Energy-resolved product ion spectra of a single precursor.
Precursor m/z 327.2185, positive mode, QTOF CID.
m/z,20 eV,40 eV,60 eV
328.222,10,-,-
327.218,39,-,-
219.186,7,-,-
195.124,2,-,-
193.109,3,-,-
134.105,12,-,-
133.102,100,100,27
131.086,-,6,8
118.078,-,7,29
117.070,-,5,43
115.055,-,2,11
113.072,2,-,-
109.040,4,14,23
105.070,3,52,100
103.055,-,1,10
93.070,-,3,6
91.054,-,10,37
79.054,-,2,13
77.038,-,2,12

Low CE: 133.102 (C10H13+) most intense. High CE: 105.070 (C8H9+) most intense.
Q: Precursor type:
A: [M+H]+
Q: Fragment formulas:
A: 133.102 C10H13+; 118.078 C9H10+; 117.070 C9H9+; 115.055 C9H7+; 109.040 C5H5N2O+; 105.070 C8H9+; 91.054 C7H7+; 79.054 C6H7+
Q: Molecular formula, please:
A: C19H26N4O
Q: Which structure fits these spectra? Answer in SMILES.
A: Cc1[nH]ncc1C(=O)N1CCN(Cc2ccc(C(C)C)cc2)CC1
